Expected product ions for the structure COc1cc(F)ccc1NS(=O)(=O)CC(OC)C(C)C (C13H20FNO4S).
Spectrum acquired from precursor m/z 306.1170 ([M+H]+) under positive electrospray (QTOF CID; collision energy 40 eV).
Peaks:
111.047	102
112.058	271
126.035	999
139.046	200
141.059	779
142.028	202
152.051	166
154.029	67
154.087	176
159.014	174
172.996	108
188.016	546
232.066	118
